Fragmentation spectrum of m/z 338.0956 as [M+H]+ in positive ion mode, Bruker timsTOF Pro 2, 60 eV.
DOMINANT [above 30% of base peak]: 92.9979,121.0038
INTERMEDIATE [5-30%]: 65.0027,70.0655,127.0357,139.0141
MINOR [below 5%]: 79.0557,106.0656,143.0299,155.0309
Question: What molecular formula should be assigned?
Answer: C15H13F2N3O4
Question: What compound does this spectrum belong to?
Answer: 3-[3-(3,5-difluorophenoxy)pyrrolidine-1-carbonyl]-1H-pyrazole-5-carboxylic acid
Question: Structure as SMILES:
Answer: O=C(O)c1cc(C(=O)N2CCC(Oc3cc(F)cc(F)c3)C2)n[nH]1
